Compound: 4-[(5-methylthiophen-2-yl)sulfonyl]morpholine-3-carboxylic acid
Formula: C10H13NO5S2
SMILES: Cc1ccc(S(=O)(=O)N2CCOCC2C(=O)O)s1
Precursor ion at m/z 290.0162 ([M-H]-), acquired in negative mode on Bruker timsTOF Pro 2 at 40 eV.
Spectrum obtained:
97.012 (100, C5H5S-), 113.006 (4), 160.974 (12, C5H5O2S2-), 176.969 (19), 202.001 (39, C7H8NO2S2-)
